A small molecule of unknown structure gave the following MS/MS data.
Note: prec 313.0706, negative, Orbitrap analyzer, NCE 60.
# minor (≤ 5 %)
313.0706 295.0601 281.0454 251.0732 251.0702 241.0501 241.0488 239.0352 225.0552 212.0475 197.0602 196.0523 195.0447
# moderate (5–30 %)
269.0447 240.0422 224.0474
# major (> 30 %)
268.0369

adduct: [M-H]-
neutral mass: 314.0790
formula: C17H14O6
rdbe: 11
class: Anthraquinones
smiles: CC(O)Cc1cc(O)c2c(c1)C(=O)c1cc(O)cc(O)c1C2=O
name: 1,3,8-trihydroxy-6-[(2S)-2-hydroxypropyl]anthracene-9,10-dione
reported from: Penicillium restrictum, Penicillium oxalicum, Echinaster echinophorus and others
